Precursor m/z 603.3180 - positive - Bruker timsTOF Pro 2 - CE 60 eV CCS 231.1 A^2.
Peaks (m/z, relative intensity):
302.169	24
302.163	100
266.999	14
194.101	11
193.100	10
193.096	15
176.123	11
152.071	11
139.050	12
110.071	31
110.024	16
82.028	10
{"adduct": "[2M+H]+", "formula": "C15H19N5O2", "smiles": "Cc1ccc(NC2CCN(C(=O)c3cc(C)no3)CC2)nn1"}
